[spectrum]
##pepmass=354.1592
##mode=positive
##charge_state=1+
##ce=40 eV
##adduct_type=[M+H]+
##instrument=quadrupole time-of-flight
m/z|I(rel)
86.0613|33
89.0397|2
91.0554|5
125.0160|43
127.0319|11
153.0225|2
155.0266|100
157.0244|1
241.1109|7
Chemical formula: C17H24ClN3O3. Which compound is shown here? 3-{4-[(5-chloro-2-methoxyphenyl)methyl]piperazine-1-carbonyl}morpholine. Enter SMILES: COc1ccc(Cl)cc1CN1CCN(C(=O)C2COCCN2)CC1.
